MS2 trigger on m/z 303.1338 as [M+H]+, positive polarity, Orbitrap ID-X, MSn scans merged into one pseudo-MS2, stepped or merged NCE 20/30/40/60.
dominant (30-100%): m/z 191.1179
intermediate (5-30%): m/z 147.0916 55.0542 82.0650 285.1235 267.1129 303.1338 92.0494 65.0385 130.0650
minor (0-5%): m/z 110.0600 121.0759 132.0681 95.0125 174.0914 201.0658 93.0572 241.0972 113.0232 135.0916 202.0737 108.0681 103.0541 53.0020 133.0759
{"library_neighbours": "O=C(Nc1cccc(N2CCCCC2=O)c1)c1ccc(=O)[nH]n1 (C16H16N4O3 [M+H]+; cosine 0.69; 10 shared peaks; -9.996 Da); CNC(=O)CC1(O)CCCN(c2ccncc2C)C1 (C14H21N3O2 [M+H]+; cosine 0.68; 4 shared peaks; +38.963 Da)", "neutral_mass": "302.1267", "formula": "C16H18N2O4", "fragments": "285.1235 C16H17N2O3+; 191.1179 C11H15N2O+; 147.0916 C9H11N2+; 82.0650 C5H8N+; 55.0542 C4H7+", "smiles": "O=C1CCCCN1c1cccc(NC(=O)C2(C(=O)O)CC2)c1"}
